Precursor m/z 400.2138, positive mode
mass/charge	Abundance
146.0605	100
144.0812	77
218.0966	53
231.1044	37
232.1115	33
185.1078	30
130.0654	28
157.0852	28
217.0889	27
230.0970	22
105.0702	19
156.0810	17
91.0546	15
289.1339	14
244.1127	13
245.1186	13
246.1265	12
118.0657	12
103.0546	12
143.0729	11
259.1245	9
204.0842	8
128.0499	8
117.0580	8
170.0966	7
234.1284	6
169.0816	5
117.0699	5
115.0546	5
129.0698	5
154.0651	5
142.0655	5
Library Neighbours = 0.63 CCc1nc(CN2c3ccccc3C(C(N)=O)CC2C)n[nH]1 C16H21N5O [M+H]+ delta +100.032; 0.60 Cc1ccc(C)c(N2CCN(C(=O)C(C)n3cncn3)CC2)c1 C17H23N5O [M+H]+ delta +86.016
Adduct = [M+H]+
Neutral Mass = 399.2059
Candidate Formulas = C18H30ClF4N3 (+0.2 ppm), C24H25N5O (+1.5 ppm), C14H31F2N7S2 (+3.7 ppm); 60 CHNOPSFCl formulas within 10 ppm
Formula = C24H25N5O
Fragments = 185.1078 C12H13N2+, 146.0605 C9H8NO+, 144.0812 C10H10N+
Smiles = n1ccn(Cc2cccc(CNC(=O)N3CCCn4c(cc5ccccc54)C3)c2)c1
Instrument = Bruker timsTOF Pro 2
Collision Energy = 60 eV
Ccs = 187.5
